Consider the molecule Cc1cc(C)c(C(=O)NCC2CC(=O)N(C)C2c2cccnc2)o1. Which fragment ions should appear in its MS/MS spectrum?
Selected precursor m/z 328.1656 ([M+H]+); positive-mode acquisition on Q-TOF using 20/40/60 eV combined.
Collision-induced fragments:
x=123.045 | intensity=999 | annotation=C7H7O2+
x=328.166 | intensity=438 | annotation=C18H22N3O3+
x=177.103 | intensity=83 | annotation=C10H13N2O+
x=232.109 | intensity=52 | annotation=C12H14N3O2+
x=97.065 | intensity=33 | annotation=C6H9O+
x=118.065 | intensity=24 | annotation=C8H8N+
x=130.066 | intensity=23 | annotation=C9H8N+
CCS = 185.9
